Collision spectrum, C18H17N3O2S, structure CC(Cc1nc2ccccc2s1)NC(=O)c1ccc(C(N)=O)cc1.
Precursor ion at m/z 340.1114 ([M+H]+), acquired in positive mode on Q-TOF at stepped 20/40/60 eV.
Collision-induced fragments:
short (<5%): 149.035; 120.045
medium (5-30%): 148.039; 340.112; 148.022; 109.011; 103.018; 150.036; 178.050
tall (>30%): 176.053
CCS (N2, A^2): 184.9
